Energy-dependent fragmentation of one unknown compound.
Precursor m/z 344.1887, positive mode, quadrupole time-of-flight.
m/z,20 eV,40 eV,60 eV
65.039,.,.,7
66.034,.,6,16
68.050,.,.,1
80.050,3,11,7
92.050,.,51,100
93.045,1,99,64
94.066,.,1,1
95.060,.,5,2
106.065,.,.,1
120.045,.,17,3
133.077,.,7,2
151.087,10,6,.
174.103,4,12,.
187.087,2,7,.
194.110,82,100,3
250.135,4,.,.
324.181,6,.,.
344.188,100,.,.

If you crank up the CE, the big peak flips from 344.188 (C18H23FN5O+) to 92.050 (C6H6N+).
1. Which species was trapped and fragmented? [M+H]+
2. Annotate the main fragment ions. 194.110 C10H13FN3+, 151.087 C8H11N2O+, 120.045 C7H6NO+, 93.045 C5H5N2+, 92.050 C6H6N+, 80.050 C5H6N+, 66.034 C4H4N+
3. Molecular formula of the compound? C18H22FN5O
4. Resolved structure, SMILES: N(C)(CC1CC(F)CN1Cc1cncnc1)C(=O)c1ncccc1C
5. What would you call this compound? N-{[(2S,4S)-4-fluoro-1-[(pyrimidin-5-yl)methyl]pyrrolidin-2-yl]methyl}-N,3-dimethylpyridine-2-carboxamide
